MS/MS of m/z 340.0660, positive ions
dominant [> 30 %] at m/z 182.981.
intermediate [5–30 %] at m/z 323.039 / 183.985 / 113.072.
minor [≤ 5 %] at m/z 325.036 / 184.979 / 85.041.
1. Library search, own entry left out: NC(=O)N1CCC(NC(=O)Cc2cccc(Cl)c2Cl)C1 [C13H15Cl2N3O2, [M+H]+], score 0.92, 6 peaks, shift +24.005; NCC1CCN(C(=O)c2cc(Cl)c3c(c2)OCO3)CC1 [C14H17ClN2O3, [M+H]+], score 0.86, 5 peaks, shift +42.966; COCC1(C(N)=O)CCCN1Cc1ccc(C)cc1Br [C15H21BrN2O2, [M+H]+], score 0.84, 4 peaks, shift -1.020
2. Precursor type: [M+H]+
3. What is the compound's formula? C14H18BrN3O2
4. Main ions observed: 323.039 C14H16BrN2O2+, 182.981 C8H8Br+, 113.072 C5H9N2O+, 85.041 C3H5N2O+
5. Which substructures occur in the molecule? amide, urea, benzene ring, pyrrolidine, aryl bromide
6. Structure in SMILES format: Cc1cc(Br)ccc1CC(=O)NC1CCN(C(N)=O)C1
7. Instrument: Bruker timsTOF Pro 2
8. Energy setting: 40 eV
9. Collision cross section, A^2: 173.3
